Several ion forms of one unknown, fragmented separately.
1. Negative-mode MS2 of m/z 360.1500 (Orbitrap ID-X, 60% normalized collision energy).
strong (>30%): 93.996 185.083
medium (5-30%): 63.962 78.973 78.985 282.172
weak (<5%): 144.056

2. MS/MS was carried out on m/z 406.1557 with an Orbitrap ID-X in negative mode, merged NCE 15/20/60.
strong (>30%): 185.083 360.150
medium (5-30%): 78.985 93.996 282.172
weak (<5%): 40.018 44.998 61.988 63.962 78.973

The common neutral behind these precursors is 361.1573 from 360.1500 as [M-H]-, 361.1575 from 406.1557 as [M+HCOO]-.
formula: C17H23N5O2S
fragments: from the [M-H]- precursor, 282.172 C16H20N5-, 185.083 C10H9N4-, 93.996 CH4NO2S-, 78.985 CH3O2S-, 63.962 O2S-
smiles: Cc1nc(NC2CCCC2CNS(C)(=O)=O)cc(-c2ccccn2)n1
